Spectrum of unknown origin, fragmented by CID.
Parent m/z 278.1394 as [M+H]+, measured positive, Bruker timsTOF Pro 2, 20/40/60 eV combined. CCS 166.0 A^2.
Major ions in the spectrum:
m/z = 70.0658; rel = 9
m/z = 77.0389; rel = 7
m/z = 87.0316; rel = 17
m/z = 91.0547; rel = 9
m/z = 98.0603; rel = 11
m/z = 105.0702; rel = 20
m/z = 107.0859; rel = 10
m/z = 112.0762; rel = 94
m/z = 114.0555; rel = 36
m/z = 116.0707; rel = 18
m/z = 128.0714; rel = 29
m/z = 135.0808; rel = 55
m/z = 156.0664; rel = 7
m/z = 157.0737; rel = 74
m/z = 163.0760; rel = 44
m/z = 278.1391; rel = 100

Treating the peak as [M+H]+ leaves a neutral of 278.1394 - 1.0073 = 277.1321 Da.
We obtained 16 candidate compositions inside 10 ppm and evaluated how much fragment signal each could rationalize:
C15H19NO4 +2.6 ppm, 100%
C9H20N5O3P +6.3 ppm, 100%
C8H16FN7O3 +8.1 ppm, 100%
Result: C15H19NO4 (+2.6 ppm, RDBE 7). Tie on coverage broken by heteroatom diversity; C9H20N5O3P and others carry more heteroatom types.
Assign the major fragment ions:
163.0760 C10H11O2+, loss of C5H9NO2
157.0737 C7H11NO3+, loss of C8H9O
135.0808 C9H11O+, loss of C6H9NO3
128.0714 C6H10NO2+, loss of C9H10O2
114.0555 C5H8NO2+, loss of C10H12O2
112.0762 C6H10NO+, loss of C9H10O3
105.0702 C8H9+, loss of C7H11NO4
This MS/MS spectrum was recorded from Cc1cccc(C)c1OCC(=O)N1CCC(C(=O)O)C1, which has the formula C15H19NO4.
